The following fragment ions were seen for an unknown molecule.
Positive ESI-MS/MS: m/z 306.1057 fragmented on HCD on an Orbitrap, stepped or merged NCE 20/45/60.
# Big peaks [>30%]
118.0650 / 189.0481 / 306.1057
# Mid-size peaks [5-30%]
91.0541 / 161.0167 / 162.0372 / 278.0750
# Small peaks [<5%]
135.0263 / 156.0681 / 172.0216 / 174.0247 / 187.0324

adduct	[M+H]+
formula	C18H15N3S
groups	nitrile, benzene ring, indole, thiophene
smiles	N#Cc1c(N=Cc2c[nH]c3ccccc23)sc2c1CCCC2
